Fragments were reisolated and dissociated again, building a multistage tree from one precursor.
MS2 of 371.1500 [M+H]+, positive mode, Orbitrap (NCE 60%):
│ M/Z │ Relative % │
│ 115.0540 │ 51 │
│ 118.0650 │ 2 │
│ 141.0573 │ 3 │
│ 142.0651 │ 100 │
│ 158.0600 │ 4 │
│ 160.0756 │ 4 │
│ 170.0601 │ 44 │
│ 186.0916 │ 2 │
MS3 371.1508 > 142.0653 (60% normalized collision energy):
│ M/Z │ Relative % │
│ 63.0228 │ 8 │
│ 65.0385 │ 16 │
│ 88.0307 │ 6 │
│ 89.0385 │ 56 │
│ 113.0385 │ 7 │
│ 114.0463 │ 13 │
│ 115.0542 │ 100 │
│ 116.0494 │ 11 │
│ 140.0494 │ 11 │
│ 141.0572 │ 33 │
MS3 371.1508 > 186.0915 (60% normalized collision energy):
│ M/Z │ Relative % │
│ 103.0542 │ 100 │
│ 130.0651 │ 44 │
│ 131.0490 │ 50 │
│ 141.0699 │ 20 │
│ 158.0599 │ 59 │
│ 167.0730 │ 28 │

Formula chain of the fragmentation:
C22H19N4O2+ -(C12H11N3O2)-> C10H8N+
Question: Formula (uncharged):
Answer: C22H18N4O2
Question: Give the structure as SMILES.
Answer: Cn1nc(-c2ccccc2NC(=O)c2ccc(-n3cccc3)cc2)ccc1=O
